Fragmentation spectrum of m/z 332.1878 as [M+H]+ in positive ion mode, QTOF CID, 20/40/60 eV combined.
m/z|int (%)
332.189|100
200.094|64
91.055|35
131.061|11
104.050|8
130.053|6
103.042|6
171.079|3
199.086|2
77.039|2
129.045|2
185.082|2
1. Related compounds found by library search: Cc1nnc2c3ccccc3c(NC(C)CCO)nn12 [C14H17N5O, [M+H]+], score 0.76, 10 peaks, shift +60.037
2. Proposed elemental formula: C20H21N5
3. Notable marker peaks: 91.055 = benzyl/tropylium; 77.039 = phenyl
4. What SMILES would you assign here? CCCC(Nc1nn2c(C)nnc2c2ccccc12)c1ccccc1
5. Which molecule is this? 3-methyl-N-(1-phenylbutyl)-[1,2,4]triazolo[3,4-a]phthalazin-6-amine
